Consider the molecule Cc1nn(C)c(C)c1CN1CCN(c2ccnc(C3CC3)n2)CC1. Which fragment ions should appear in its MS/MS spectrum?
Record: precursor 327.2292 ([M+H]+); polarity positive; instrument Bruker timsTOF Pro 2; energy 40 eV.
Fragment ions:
	120.068 [0.02] [C7H8N2+]
	123.092 [1.00] [C7H11N2+]
	134.074 [0.02]
	148.087 [0.04] [C8H10N3+]
	149.095 [0.09] [C8H11N3+]
	162.103 [0.07] [C9H12N3+]
	176.119 [0.03] [C10H14N3+]
	203.130 [0.03] [C11H15N4+]
CCS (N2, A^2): 190.6
